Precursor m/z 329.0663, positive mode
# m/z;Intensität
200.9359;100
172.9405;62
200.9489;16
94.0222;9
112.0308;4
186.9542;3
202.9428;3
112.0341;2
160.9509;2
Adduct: [M+H]+
Formula: C14H18BrFN2O
Precursor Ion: C14H19BrFN2O+
Fragments: 200.9359 C7H3BrFO+, 172.9405 C6H3BrF+, 94.0222 C6H3F+
Smiles: NCCC1CCCCN1C(=O)c1cc(F)ccc1Br
Instrument: Bruker timsTOF Pro 2
Collision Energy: 60 eV
Ccs: 165.2
